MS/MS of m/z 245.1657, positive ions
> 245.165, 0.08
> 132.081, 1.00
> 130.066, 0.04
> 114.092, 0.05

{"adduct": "[M+H]+", "neutral_mass": "244.1576", "formula": "C15H20N2O", "smiles": "O=C(NCCC1CC1)C1Cc2ccccc2CN1", "instrument": "Bruker timsTOF Pro 2", "collision_energy": "20 eV", "ccs": "162.7"}
